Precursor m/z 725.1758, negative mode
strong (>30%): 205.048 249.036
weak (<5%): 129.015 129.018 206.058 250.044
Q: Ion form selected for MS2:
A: [2M-H]-
Q: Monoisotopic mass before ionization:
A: 363.0918
Q: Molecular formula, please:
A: C18H15F2NO5
Q: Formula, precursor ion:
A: C36H29F4N2O10-
Q: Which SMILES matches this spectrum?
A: O=C(O)C1COCCN1C(=O)c1ccc(Oc2ccc(F)c(F)c2)cc1
Q: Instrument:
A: Bruker timsTOF Pro 2
Q: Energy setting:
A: 60 eV
Q: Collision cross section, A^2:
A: 252.4
